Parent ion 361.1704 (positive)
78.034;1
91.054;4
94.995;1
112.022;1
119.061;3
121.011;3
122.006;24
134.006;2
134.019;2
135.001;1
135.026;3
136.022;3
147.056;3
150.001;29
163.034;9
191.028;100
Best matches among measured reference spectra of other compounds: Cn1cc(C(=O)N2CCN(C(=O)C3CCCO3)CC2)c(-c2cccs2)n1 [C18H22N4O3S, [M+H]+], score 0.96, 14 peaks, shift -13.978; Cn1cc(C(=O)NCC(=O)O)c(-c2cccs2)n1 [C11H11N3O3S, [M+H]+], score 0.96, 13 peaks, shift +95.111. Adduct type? [M+H]+. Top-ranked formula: C18H24N4O2S. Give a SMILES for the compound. CC1C(N2CCOCC2)CCN1C(=O)c1cn(C)nc1-c1cccs1. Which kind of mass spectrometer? Bruker timsTOF Pro 2. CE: 60 eV. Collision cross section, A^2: 183.4.
